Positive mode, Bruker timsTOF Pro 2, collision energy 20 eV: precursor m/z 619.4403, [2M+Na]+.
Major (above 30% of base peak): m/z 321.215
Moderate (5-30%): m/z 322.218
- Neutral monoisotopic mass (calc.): 298.2256
- Give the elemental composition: C16H30N2O3
- Note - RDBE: 3
